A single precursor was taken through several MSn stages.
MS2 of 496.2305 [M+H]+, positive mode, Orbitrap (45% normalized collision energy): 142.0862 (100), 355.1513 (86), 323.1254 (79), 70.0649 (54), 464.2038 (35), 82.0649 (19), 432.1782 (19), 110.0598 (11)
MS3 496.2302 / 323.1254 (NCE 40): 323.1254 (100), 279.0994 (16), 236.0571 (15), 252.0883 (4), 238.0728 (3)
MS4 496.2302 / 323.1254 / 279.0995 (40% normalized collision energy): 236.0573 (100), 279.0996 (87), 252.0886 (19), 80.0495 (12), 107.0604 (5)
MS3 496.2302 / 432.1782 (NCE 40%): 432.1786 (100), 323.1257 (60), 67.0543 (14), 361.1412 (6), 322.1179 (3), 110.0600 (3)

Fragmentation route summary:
C24H30N7O5+, minus C8H15NO3 gives C16H15N6O2+, minus C2H4O gives C14H11N6O+
C24H30N7O5+, minus C2H8O2 gives C22H22N7O3+
1. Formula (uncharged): C24H29N7O5
2. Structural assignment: c1cc(-c2nc(N3CCOCC3)c3cnn(C4CCN(C(=O)OC)CC4)c3n2)ccc1NC(=O)OC
